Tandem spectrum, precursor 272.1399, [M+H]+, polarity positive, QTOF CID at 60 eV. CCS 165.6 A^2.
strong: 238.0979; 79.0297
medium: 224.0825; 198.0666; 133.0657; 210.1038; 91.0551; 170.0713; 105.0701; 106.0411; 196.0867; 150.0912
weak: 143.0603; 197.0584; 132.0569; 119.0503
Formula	C15H17N3O2
Rdbe	9
Groups	amide, phenol, benzene ring
Smiles	c1(O)ccc(C(C)(C)C)cc1NC(=O)c1cnccn1
